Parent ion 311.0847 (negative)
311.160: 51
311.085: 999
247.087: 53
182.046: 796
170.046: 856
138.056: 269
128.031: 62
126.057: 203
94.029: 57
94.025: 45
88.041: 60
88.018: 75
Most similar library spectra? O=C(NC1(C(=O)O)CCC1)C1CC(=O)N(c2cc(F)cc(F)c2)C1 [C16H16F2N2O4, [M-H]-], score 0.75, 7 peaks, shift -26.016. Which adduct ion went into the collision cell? [M-H]-. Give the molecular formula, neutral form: C14H14F2N2O4. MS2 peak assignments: 247.087 C13H12FN2O2-, 182.046 C8H8NO4-, 170.046 C7H8NO4-, 138.056 C7H8NO2-, 128.031 C6H4F2N-, 94.029 C5H4NO-, 88.041 C3H6NO2-, 88.018 C6H2N-. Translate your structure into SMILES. N1(c2ccc(F)cc2F)CC(C(=O)NC(C)C(=O)O)CC1=O. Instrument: Bruker timsTOF Pro 2. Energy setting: 20 eV. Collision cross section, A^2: 181.4.
